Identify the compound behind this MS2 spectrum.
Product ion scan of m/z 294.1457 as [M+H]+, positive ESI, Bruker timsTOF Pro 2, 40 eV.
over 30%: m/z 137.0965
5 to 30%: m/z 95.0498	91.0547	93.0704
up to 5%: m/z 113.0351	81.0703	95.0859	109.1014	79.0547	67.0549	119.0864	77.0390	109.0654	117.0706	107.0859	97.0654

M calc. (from [M+H]+): 294.1457 - 1.0073 = 293.1384 Da
Accurate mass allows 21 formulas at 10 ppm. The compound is C14H19N3O4 (+3.0 ppm, 7 rings plus double bonds).
Interpretation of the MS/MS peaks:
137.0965 C9H13O+, loss of C5H7N3O3
113.0351 C4H5N2O2+, loss of C10H15NO2
95.0498 C6H7O+, loss of C8H13N3O3
93.0704 C7H9+, loss of C7H11N3O4
91.0547 C7H7+, loss of C7H13N3O4
Cleavage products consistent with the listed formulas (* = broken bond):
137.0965 *CC1(C(*)C2CC2)CCCO1
113.0351 *Cn1nc(C)oc1=O
Output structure C1COC2(C1)CN(C(=O)Cn1nc(C)oc1=O)C2C1CC1, formula C14H19N3O4.
